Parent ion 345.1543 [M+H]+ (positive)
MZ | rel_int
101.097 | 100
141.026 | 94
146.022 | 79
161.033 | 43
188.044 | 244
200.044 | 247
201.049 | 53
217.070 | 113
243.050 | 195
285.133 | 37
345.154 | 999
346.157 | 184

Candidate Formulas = C12H21ClN8O2 (-1.7 ppm), C15H19F3N4O2 (+2.9 ppm), C15H27F3OS2 (+4.3 ppm), C10H20ClF3N8 (+5.4 ppm), C12H26ClFN4O2S (+6.2 ppm); 62 CHNOPSFCl formulas within 10 ppm
Formula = C15H19F3N4O2
Name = 2-methoxy-3-methyl-N-{[6-(trifluoromethyl)-[1,2,4]triazolo[4,3-a]pyridin-3-yl]methyl}pentanamide
Smiles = CCC(C)C(OC)C(=O)NCc1nnc2ccc(C(F)(F)F)cn12
Instrument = Bruker timsTOF Pro 2
Collision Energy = stepped 20/40/60 eV
Ccs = 176.9
